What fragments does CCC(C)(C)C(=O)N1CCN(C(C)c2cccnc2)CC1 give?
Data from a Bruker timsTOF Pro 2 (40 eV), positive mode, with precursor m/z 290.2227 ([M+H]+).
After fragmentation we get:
71.086	32	C5H11+
77.039	5	C6H5+
78.034	8	C5H4N+
79.054	5	C6H7+
80.050	8	C5H6N+
93.057	5	C6H7N+
106.065	100	C7H8N+
108.081	47	C7H10N+
CCS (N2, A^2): 175.1
